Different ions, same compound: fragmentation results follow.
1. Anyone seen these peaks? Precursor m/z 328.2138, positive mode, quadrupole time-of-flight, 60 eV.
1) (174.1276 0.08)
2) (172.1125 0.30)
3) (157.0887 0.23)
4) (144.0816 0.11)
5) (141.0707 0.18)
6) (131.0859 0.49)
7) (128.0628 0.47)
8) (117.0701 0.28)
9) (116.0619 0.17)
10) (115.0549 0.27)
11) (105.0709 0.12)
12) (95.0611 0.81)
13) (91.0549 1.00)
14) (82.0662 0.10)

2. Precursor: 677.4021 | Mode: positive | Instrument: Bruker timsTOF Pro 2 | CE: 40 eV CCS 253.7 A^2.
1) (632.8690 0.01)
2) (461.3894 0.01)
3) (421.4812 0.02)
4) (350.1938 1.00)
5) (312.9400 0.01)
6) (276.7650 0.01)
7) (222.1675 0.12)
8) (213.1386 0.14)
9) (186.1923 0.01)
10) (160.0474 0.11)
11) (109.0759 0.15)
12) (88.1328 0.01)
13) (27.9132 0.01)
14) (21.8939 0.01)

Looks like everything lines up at 327.2065 from 328.2138 as [M+H]+, 327.2064 from 677.4021 as [2M+Na]+ neutral.
FORMULA: C18H25N5O
FRAGMENTS: from the [M+H]+ precursor, 172.1125 C12H14N+, 131.0859 C10H11+, 128.0628 C10H8+, 95.0611 C5H7N2+, 91.0549 C7H7+
SMILES: Cc1cc(CNC(=O)NCC2CN(C)CC2c2ccccc2)[nH]n1
